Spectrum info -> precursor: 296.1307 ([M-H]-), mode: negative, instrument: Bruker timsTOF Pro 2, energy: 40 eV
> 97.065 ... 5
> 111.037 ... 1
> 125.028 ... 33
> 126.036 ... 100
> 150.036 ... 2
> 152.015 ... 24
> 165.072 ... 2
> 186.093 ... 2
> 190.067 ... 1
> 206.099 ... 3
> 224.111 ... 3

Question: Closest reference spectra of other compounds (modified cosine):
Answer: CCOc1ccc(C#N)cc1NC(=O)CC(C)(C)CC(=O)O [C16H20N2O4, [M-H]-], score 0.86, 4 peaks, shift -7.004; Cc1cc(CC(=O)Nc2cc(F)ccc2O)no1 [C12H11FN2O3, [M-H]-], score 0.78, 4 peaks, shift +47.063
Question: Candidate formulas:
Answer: C15H20FNO4 (+1.1 ppm), C12H21F2NO5 (-2.7 ppm), C13H17F2N5O (-7.2 ppm); 25 CHNOPSFCl formulas within 10 ppm
Question: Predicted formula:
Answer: C15H20FNO4
Question: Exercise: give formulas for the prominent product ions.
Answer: 206.099 C12H13FNO-; 152.015 C7H3FNO2-; 126.036 C6H5FNO-; 125.028 C6H4FNO-; 97.065 C6H9O-
Question: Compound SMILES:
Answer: CCOc1cc(F)ccc1NC(=O)CC(C)(C)CC(=O)O
